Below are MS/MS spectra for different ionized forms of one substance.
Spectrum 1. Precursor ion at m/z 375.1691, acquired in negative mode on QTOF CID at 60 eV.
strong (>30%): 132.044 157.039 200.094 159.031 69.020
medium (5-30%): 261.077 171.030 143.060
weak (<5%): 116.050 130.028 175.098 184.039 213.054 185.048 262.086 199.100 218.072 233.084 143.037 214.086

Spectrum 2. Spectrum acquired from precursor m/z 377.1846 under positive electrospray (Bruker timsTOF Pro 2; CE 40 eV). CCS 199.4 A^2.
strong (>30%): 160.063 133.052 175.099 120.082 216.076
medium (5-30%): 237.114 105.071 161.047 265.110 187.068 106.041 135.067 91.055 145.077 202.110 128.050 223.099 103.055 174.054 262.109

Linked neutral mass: 376.1764 from 375.1691 as [M-H]-; 376.1773 from 377.1846 as [M+H]+
{"formula": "C19H20N8O", "fragments": "from the [M+H]+ precursor, 237.114 C14H13N4+, 175.099 C9H11N4+, 133.052 C6H5N4+, 120.082 C8H10N+, 105.071 C8H9+", "smiles": "CC(C)n1ncc2cc(NC(=O)C(Cc3ccccc3)n3cnnn3)cnc21"}
